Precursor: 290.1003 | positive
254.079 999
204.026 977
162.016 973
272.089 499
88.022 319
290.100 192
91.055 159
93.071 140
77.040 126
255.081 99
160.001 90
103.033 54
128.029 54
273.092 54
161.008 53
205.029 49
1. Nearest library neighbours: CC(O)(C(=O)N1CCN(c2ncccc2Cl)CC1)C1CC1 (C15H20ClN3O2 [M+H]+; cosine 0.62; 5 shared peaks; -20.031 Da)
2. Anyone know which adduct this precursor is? [M+H]+
3. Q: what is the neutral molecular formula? C11H19N3O2S2
4. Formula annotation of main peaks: 272.089 C11H18N3OS2+; 254.079 C11H16N3S2+; 204.026 C6H10N3OS2+; 162.016 C4H8N3S2+; 160.001 C4H6N3S2+; 93.071 C7H9+; 91.055 C7H7+; 77.040 C6H5+
5. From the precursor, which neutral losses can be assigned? H2O (water) to 272.089; H4O2 (two waters) to 254.079
6. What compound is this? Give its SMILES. CCNc1nnc(SCC(O)CC2(O)CCC2)s1
7. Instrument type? Bruker timsTOF Pro 2
8. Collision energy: 20/40/60 eV combined
